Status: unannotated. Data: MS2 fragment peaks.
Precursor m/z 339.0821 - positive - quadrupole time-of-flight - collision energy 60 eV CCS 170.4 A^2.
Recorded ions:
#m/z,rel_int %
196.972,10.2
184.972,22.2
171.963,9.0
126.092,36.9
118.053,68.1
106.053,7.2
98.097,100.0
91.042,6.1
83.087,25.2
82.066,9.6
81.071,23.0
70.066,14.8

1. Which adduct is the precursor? [M+H]+
2. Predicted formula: C14H19BrN4O
3. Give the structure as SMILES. CC1CCCCN1C(=O)N1CC(c2ncc(Br)cn2)C1
